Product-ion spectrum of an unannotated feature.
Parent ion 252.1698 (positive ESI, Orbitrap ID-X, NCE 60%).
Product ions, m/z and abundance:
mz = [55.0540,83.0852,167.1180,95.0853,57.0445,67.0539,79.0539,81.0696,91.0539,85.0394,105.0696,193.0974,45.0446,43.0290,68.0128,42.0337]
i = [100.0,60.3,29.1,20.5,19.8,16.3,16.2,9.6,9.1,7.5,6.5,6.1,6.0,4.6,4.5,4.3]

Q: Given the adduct [M+H]+, what is the neutral mass? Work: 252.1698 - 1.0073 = 251.1625 Da.
Searched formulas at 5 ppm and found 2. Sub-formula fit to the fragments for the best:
C8H22ClN7 0.0 ppm, 61%
C13H21N3O2 -3.4 ppm, 100%
The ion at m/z 167.1180 discriminates the candidates: C13H21N3O2 gives C9H15N2O+, while C8H22ClN7 offers no subformula.
best_formula=C13H21N3O2 ppm_error=-3.4 rdbe=5
Reading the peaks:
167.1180 C9H15N2O+, loss of C4H7NO
85.0394 C3H5N2O+, loss of C10H17NO
83.0852 C6H11+, loss of C7H11N3O2
81.0696 C6H9+, loss of C7H13N3O2
67.0539 C5H7+, loss of C8H15N3O2
57.0445 C2H5N2+, loss of C11H17NO2
55.0540 C4H7+, loss of C9H15N3O2
Fragment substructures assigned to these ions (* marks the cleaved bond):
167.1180 *Nc1cc(C2(C)CCCC2)on1
83.0852 *C1(C)CCCC1
81.0696 *C1(C)CCCC1
67.0539 *C1(*)CCCC1
Best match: CC(C)NC(=O)Nc1cc(C2(C)CCCC2)on1 [C13H21N3O2]
